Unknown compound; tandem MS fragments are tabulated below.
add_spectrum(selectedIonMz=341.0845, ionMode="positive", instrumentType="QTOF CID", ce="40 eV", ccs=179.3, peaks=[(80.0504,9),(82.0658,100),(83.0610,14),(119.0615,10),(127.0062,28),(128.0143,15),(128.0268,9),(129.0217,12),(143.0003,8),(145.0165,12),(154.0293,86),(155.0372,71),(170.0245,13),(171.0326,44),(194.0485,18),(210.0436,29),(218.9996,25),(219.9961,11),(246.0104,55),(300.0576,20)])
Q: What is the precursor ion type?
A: [M+H]+
Q: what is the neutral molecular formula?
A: C14H17ClN4O2S
Q: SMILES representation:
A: CC(CC#N)NS(=O)(=O)c1cnc(N2CC=CCC2)c(Cl)c1
